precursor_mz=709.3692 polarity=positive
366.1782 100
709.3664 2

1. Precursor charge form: [2M+Na]+
2. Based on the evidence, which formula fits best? C19H25N3O3
3. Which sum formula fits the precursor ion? C38H50N6NaO6+
4. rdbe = 9
5. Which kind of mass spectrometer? Bruker timsTOF Pro 2
6. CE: 20/40/60 eV combined
7. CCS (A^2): 264.0
